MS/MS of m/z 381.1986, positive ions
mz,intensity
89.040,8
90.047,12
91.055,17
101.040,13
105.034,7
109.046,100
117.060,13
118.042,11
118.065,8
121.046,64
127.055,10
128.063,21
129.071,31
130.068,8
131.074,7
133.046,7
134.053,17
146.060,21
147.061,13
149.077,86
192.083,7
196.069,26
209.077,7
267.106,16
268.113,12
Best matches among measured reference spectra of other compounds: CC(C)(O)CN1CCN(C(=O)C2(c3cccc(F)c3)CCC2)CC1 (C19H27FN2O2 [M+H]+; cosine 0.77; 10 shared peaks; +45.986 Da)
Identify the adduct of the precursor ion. [M+H]+
Molecular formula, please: C23H25FN2O2
Key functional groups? amide, benzene ring, aryl fluoride
Structure, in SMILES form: CN(Cc1ccc(C(=O)NC2CC2)cc1)C(=O)C1(c2cccc(F)c2)CCC1
Which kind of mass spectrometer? Bruker timsTOF Pro 2
Energy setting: 60 eV
CCS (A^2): 190.0
